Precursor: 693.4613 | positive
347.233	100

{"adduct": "[2M+H]+", "neutral_mass": "346.2256", "formula": "C20H30N2O3", "fragments": "347.233 C20H31N2O3+", "instrument": "Bruker timsTOF Pro 2", "collision_energy": "20 eV", "ccs": "269.6"}
